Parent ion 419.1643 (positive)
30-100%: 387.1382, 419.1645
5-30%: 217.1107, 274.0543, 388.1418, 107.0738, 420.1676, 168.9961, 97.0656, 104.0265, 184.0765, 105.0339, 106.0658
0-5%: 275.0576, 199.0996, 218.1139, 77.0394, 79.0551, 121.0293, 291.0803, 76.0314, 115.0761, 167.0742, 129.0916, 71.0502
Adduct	[M+H]+
Candidate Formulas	C21H26N2O5S (+1.9 ppm), C11H24F6N6O2S (-3.7 ppm), C24H28F2S2 (-7.2 ppm), C18H22N6O6 (-7.3 ppm); 171 CHNOPSFCl formulas within 10 ppm
Formula	C21H26N2O5S
Precursor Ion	C21H27N2O5S+
Fragments	387.1382 C20H23N2O4S+, 274.0543 C14H12NO3S+, 217.1107 C13H15NO2+, 184.0765 C12H10NO+, 168.9961 C7H5O3S+, 107.0738 C7H9N+, 104.0265 C7H4O+, 97.0656 C6H9O+
Smiles	COCC(NC(=O)c1cccc(S(=O)(=O)N(C)c2ccccc2)c1)C1CCCO1
Instrument	Bruker timsTOF Pro 2
Collision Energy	20/40/60 eV combined
Ccs	194.8
